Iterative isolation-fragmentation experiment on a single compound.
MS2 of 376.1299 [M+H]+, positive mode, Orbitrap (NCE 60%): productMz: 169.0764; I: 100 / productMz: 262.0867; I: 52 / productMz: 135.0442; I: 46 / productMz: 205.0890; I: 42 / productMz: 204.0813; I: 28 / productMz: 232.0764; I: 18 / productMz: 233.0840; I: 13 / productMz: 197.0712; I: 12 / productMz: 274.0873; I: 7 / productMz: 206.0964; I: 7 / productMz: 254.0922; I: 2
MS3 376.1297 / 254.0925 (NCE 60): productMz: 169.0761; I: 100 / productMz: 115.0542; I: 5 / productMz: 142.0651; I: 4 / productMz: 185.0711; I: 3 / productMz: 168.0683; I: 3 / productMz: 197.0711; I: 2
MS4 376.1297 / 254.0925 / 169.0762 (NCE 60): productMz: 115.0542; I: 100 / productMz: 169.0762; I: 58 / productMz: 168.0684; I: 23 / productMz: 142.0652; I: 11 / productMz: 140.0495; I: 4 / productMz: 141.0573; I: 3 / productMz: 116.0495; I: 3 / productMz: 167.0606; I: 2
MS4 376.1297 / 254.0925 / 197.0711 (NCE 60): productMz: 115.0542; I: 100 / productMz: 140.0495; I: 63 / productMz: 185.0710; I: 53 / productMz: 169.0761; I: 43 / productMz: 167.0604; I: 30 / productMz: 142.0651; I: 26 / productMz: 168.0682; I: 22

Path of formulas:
C21H18N3O4+, minus C7H6O2 gives C14H12N3O2+, minus C3H3NO2 gives C11H9N2+
C21H18N3O4+, minus C7H6O2 gives C14H12N3O2+, minus C2H3NO gives C12H9N2O+
{"formula": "C21H17N3O4", "smiles": "c1cc(C2c3[nH]c4ccccc4c3CC3C(=O)NCC(=O)N32)cc2c1OCO2", "name": "Nortadalafil"}
